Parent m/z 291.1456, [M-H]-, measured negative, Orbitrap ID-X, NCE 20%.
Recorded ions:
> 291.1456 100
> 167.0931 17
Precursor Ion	C14H19N4O3-
Formula	C14H20N4O3
Groups	amide, piperidine
Smiles	O=C(C1CC2CCC1O2)N1CCC(c2n[nH]c(=O)[nH]2)CC1
